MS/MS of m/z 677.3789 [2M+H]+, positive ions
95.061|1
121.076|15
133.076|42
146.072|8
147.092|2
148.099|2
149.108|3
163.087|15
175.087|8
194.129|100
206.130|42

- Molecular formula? C18H22N6O
- Write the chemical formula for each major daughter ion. 206.130 C11H16N3O+; 194.129 C10H16N3O+; 133.076 C8H9N2+
- RDB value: 11
- In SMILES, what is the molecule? Cc1ccnc(NCC2CCC(=O)N(C)C2c2cnn(C)c2)c1C#N
- Which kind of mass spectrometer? Bruker timsTOF Pro 2
- Collision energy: 60 eV
- CCS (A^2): 260.2
